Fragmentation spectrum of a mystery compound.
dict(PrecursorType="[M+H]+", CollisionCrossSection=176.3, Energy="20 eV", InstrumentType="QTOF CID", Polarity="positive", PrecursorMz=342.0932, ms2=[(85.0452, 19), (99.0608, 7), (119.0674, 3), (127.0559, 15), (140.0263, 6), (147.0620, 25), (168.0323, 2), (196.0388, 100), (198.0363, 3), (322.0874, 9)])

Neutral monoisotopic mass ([M+H]+): 342.0932 - 1.0073 = 341.0859 Da
Mass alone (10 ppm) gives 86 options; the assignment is C14H14ClF2N5O, error +1.3 ppm, RDBE 9.
Fragment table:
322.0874 C14H14ClFN5O+, loss of hydrogen fluoride (FH)
196.0388 C7H7ClN5+, loss of C7H8F2O
147.0620 C7H9F2O+, loss of C7H6ClN5
140.0263 C7H7ClN+, loss of C7H8F2N4O
127.0559 C7H8FO+, loss of C7H7ClFN5
119.0674 C6H9F2+, loss of C8H6ClN5O
99.0608 C6H8F+, loss of C8H7ClFN5O
85.0452 C5H6F+, loss of C9H9ClFN5O
Fragmentation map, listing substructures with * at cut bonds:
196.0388 *Nc1cc(Cl)ccc1-c1nnn[nH]1
147.0620 *C(=O)CC1CCC(F)(F)C1
119.0674 *CC1CCC(F)(F)C1
With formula C14H14ClF2N5O, the structure that explains the spectrum is O=C(CC1CCC(F)(F)C1)Nc1cc(Cl)ccc1-c1nnn[nH]1.
